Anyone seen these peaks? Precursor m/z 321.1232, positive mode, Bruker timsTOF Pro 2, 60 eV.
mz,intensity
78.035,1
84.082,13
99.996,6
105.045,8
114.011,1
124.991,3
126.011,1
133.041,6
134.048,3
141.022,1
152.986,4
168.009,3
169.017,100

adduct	[M+H]+
candidate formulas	C12H21F4O3P (-1.6 ppm), C14H17ClN6O (+2.1 ppm), C9H22FN2O7P (+3.3 ppm), C9H23ClFN4O3P (-6.6 ppm), C11H17FN4O6 (+8.5 ppm); 60 CHNOPSFCl formulas within 10 ppm
formula	C14H17ClN6O
diagnostic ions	84.082 = tetrahydropyridinium (piperidine type)
smiles	Cc1nccc(NC(=O)N2CCCC(n3ccnn3)C2)c1Cl
